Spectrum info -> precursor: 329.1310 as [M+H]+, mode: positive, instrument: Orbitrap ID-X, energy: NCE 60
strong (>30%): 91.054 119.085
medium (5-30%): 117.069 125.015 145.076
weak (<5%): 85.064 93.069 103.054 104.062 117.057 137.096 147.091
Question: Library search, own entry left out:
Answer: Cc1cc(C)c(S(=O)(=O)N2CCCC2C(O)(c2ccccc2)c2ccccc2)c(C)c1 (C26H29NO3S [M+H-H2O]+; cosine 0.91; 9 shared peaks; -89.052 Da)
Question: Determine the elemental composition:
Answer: C18H20N2O2S
Question: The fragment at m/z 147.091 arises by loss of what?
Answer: C9H10O2S
Question: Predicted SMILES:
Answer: Cc1cc(C)c(S(=O)(=O)N2CCN=C2c2ccccc2)c(C)c1
